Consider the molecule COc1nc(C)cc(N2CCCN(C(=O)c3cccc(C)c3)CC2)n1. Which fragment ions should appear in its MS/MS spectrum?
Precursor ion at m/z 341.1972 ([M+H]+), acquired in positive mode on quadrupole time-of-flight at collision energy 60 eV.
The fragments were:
91.055 (999), 119.050 (544), 123.056 (61), 124.063 (24), 138.067 (41), 152.083 (48), 166.098 (26)
